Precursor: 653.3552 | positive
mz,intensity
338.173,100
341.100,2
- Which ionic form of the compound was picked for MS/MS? [2M+Na]+
- What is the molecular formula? C19H25NO3
- MS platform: Bruker timsTOF Pro 2
- CE: 40 eV
- Collision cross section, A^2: 249.6
